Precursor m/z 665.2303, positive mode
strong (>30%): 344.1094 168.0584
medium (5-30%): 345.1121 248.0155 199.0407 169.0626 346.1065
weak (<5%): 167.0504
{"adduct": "[2M+Na]+", "neutral_mass": "321.1199", "formula": "C17H20FNO2S", "smiles": "O=S(Cc1coc(-c2cccc(F)c2)n1)CC1CCCCC1", "name": "4-(cyclohexylmethanesulfinylmethyl)-2-(3-fluorophenyl)-1,3-oxazole", "instrument": "Bruker timsTOF Pro 2", "collision_energy": "60 eV", "ccs": "250.4"}
